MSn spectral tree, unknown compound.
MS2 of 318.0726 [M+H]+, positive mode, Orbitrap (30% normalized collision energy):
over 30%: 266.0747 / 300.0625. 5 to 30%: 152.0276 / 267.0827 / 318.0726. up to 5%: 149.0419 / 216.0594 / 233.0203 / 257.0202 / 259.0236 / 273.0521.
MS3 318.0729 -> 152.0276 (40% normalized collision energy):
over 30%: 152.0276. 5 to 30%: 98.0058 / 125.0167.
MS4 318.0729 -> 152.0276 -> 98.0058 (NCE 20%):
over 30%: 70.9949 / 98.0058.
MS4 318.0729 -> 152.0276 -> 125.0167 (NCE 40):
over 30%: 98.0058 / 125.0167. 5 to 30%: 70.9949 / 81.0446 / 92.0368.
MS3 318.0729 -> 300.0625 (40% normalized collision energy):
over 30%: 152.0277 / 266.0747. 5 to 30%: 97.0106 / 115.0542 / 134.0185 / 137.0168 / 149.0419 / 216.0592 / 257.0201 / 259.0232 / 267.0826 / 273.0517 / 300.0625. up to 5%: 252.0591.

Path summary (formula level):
C15H16N3OS2+ -(C9H10OS)-> C6H6N3S+ -(C2H2N2)-> C4H4NS+
C15H16N3OS2+ -(C9H10OS)-> C6H6N3S+ -(CHN)-> C5H5N2S+
C15H16N3OS2+ -(H2O)-> C15H14N3S2+
formula: C15H15N3OS2
smiles: OC(CNc1nc2cnccc2s1)(c1cccs1)C1CC1
name: 1-cyclopropyl-2-({[1,3]thiazolo[4,5-c]pyridin-2-yl}amino)-1-(thiophen-2-yl)ethan-1-ol
